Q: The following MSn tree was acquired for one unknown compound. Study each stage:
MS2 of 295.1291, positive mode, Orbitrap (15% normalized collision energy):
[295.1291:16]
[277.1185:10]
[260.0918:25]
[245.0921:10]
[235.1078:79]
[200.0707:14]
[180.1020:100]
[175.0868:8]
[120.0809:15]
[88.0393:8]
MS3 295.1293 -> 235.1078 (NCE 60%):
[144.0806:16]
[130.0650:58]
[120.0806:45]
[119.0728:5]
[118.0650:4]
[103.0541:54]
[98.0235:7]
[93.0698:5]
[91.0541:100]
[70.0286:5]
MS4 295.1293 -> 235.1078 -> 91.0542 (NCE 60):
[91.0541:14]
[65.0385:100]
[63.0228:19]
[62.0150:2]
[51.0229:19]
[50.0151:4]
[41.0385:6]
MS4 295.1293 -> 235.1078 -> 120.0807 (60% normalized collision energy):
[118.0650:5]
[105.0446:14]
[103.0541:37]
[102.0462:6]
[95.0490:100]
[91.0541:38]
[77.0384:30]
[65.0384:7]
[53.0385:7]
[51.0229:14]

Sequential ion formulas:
C14H19N2O5+ -(C2H4O2)-> C12H15N2O3+ -(C5H8N2O3)-> C7H7+
C14H19N2O5+ -(C2H4O2)-> C12H15N2O3+ -(C4H5NO3)-> C8H10N+
adduct: [M+H]+
formula: C14H18N2O5
smiles: COC(=O)C(Cc1ccccc1)NC(=O)C(N)CC(=O)O
name: aspartame
